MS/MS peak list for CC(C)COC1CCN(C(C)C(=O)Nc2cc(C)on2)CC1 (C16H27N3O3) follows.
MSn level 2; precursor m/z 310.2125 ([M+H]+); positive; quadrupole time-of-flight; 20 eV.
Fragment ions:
peakList = {
    310.2130: (100, "C16H28N3O3+"),
    184.1704: (74, "C11H22NO+"),
    236.1401: (32, "C12H18N3O2+"),
    98.0966: (12, "C6H12N+"),
    110.0966: (5, "C7H12N+"),
    128.1075: (3, "C7H14NO+")
}
Ion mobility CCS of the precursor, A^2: 177.7
